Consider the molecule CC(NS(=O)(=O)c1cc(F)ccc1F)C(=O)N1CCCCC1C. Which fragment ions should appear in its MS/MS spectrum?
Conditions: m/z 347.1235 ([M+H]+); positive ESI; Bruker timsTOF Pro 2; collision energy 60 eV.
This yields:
m=98.097 h=4 | m=100.113 h=5 | m=101.021 h=5 | m=113.021 h=100 | m=129.015 h=7 | m=141.027 h=14 | m=176.983 h=13
